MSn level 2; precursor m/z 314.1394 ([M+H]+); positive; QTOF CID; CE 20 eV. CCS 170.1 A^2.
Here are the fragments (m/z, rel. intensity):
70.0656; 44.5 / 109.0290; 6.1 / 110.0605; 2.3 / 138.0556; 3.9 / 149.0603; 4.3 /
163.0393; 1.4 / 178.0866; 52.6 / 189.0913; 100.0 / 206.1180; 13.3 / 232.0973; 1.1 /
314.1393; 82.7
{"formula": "C18H19NO4", "smiles": "c12c(cccc1C1CCCN1C(=O)Cc1ccoc1)OCCO2"}
